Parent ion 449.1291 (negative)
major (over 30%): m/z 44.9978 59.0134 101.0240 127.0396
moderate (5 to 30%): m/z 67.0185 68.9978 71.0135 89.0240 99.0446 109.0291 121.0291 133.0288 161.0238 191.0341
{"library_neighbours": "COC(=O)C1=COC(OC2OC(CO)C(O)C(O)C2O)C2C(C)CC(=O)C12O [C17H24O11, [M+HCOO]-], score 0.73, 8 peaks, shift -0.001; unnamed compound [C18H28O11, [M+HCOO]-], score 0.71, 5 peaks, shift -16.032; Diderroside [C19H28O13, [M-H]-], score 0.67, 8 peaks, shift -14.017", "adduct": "[M+HCOO]-", "formula": "C17H24O11", "diagnostic_ions": "59.0134 = acetate or sugar cross-ring ion", "np_class": "Terpenoids / Monoterpenoids / Iridoids monoterpenoids", "groups": "ester, alcohol, methoxy, glycoside", "smiles": "COC(=O)C1=COC(OC2OC(CO)C(O)C(O)C2O)C2C1C=CC2(O)CO", "name": "Gardenoside", "reported_from": "Gardenia jasminoides, Galium mollugo and 5 more", "instrument": "Orbitrap ID-X", "collision_energy": "NCE 60"}
